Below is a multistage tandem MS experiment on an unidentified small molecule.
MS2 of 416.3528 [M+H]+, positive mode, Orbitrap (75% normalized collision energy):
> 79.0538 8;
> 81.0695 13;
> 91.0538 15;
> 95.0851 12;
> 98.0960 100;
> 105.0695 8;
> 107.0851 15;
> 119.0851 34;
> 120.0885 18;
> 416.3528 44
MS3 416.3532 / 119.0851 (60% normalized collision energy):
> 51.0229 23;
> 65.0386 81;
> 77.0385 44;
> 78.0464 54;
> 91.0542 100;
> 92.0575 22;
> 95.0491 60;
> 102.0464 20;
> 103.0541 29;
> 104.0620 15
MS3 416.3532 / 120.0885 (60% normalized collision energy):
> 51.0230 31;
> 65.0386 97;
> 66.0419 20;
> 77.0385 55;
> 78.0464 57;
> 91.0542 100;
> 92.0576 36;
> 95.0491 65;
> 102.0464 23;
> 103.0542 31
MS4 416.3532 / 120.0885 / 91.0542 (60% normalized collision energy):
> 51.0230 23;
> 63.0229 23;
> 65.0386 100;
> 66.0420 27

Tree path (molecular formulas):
C27H46NO2+, minus C18H35NO2 gives C9H11+
1. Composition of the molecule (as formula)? C27H45NO2
2. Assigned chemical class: Lipids and lipid-like molecules > Steroids and steroid derivatives > Steroidal alkaloids
3. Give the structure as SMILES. OC1CCC2(C)C(C1)C(O)CC1C3CCC4C(C)C5CCC(C)CN5CC4C3CC12
4. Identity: Hupehenine
